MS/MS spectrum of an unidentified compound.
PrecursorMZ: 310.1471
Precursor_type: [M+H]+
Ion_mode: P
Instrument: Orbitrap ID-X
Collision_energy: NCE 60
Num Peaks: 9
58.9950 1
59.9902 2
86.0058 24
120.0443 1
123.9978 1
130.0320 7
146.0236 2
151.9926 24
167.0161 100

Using [M+H]+, the arithmetic 310.1471 - 1.0073 gives 309.1398 Da for M.
For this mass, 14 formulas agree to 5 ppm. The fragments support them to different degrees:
C16H23NO3S -0.1 ppm, 100%
C9H23N7OS2 -2.4 ppm, 98%
C11H24ClN5OS +2.6 ppm, 99%
C16H23NO3S explains the most fragment signal, so it is taken as the formula (-0.1 ppm, 6 rings plus double bonds).
Fragment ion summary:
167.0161 C8H7O2S+, loss of C8H17NO
130.0320 C5H8NOS+, loss of C11H16O2
86.0058 C3H4NS+, loss of C13H20O3
ID: CCCCOc1ccc(C(=S)N2CCOCC2)cc1OC  FORMULA: C16H23NO3S
